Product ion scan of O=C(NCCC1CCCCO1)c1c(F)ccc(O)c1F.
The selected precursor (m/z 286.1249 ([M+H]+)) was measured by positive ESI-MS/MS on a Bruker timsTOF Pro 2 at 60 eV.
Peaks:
75.005  11; 81.014  5; 101.021  100 C5H3F2+; 109.009  4 C6H2FO+; 129.015  66 C6H3F2O+; 157.011  94 C7H3F2O2+
